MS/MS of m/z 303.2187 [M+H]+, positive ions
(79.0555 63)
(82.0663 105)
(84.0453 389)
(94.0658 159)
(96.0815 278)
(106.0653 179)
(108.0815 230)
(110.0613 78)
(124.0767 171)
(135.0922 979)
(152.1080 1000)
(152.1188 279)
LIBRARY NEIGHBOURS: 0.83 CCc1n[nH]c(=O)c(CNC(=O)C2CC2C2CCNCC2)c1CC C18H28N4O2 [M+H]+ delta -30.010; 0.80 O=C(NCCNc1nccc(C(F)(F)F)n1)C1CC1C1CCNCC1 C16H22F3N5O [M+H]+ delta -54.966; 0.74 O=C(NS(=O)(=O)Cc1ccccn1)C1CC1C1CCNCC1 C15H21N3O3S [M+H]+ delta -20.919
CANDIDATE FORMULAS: C17H26N4O (+2.5 ppm), C15H31N2O2P (-2.9 ppm), C17H34S2 (+4.1 ppm), C10H23FN10 (+7.6 ppm); 9 CHNOPSFCl formulas within 10 ppm
FORMULA: C17H26N4O
GROUPS: amide; secondary amine; pyridine; piperidine
SMILES: CN(C)c1cccc(CNC(=O)C2CC2C2CCNCC2)n1
INSTRUMENT: Bruker timsTOF Pro 2
COLLISION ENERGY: 40 eV
CCS: 179.9
